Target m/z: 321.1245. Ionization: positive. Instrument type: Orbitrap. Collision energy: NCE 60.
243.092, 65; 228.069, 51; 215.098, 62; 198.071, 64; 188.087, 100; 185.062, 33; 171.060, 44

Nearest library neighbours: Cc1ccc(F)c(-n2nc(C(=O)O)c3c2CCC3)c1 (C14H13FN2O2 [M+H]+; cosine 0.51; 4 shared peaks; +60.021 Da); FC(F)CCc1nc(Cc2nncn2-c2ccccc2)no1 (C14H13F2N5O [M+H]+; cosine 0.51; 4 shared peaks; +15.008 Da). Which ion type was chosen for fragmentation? [M+H]+. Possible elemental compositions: C16H17FN2O4 (0.0 ppm), C13H22Cl2N4O (+0.5 ppm), C8H19ClF2N6O3 (-0.9 ppm), C11H17F5N2O3 (+4.0 ppm), C17H13FN6 (-4.2 ppm); 29 CHNOPSFCl formulas within 5 ppm. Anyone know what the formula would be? C16H17FN2O4. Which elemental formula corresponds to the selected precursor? C16H18FN2O4+. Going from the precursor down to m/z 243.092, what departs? C2H6O3. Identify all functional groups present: ester; alcohol; methoxy; benzene ring; pyrazole; aryl fluoride. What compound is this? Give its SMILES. COC(=O)C1C(c2cccc(F)c2)c2c([nH][nH]c2=O)CC1(C)O.
